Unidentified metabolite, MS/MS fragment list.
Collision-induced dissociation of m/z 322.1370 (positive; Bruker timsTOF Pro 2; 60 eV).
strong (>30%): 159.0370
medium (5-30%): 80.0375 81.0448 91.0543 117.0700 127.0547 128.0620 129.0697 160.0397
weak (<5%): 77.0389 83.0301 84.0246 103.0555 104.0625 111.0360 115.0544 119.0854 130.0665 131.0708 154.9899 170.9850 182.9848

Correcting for [M+H]+, the parent compound comes out at 322.1370 - 1.0073 = 321.1297 Da.
Searched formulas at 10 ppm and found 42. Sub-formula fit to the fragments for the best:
C11H15N9O3 -0.2 ppm, 94%
C17H21FNO2P +1.0 ppm, 98%
C16H17F2N3O2 +2.6 ppm, 98%
C9H14F3N9O +7.4 ppm, 98%
The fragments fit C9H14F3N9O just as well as C16H17F2N3O2, but the true formula is C16H17F2N3O2 (+2.6 ppm, RDBE 9).
With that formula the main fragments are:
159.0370 C6H5F2N2O+, loss of C10H13NO
129.0697 C10H9+, loss of C6H9F2N3O2
128.0620 C5H7FN3+, loss of C11H11FO2
127.0547 C10H7+, loss of C6H11F2N3O2
117.0700 C9H9+, loss of C7H9F2N3O2
115.0544 C9H7+, loss of C7H11F2N3O2
91.0543 C7H7+, loss of C9H11F2N3O2; benzyl/tropylium
81.0448 C4H5N2+, loss of C12H13F2NO2
80.0375 C4H4N2+, loss of C12H14F2NO2
Proposed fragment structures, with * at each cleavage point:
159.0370 *C(=O)c1cc(C(F)F)n(C)n1
91.0543 *Cc1ccccc1*
81.0448 *c1cc(*)n(C)n1
80.0375 *c1cc(*)n(C)n1
Everything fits {2-[5-(difluoromethyl)-1-methyl-1H-pyrazole-3-carbonyl]-1,2,3,4-tetrahydroisoquinolin-1-yl}methanol, C16H17F2N3O2, SMILES Cn1nc(C(=O)N2CCc3ccccc3C2CO)cc1C(F)F.
